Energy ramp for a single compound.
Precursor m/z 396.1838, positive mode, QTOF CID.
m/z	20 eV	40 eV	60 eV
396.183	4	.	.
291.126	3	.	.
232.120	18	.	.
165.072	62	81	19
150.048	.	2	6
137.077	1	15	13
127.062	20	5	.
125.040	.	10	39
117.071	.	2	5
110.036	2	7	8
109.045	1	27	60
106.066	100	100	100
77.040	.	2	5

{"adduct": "[M+H]+", "fragments": "165.072 C10H10FO+, 137.077 C9H10F+, 125.040 C7H6FO+, 109.045 C7H6F+", "formula": "C21H22FN5O2", "smiles": "O=C(Nc1ccn(CCc2ccncc2)n1)NC1CCCOc2cc(F)ccc21"}
